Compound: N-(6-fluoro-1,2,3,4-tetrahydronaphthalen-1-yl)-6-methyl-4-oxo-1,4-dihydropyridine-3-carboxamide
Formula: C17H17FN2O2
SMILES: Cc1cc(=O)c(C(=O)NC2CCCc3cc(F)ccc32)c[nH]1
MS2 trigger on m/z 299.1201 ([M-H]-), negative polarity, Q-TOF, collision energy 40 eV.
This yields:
{"msms": [[93.021, 21, "C5H3NO-"], [107.037, 57, "C6H5NO-"], [108.045, 999, "C6H6NO-"], [133.041, 164, "C7H5N2O-"], [151.052, 843, "C7H7N2O2-"], [177.067, 59, "C9H9N2O2-"], [253.078, 91, "C15H10FN2O-"], [299.120, 216, "C17H16FN2O2-"]]}
